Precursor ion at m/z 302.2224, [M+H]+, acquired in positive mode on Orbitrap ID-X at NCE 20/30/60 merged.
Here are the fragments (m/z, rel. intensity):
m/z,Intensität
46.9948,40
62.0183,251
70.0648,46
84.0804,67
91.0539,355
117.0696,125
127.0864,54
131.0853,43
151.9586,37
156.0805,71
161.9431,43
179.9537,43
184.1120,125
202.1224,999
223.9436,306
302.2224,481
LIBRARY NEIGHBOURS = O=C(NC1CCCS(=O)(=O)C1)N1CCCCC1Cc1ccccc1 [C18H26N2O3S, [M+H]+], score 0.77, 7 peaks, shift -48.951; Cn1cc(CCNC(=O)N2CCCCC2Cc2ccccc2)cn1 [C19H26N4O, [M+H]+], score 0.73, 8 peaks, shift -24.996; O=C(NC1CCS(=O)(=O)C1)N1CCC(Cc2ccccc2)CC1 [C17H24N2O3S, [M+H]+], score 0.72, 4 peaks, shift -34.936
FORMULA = C18H27N3O
DIAGNOSTIC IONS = 91.0539 = benzyl/tropylium
SMILES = CN1CCN(C(=O)N2CCCCC(c3ccccc3)C2)CC1
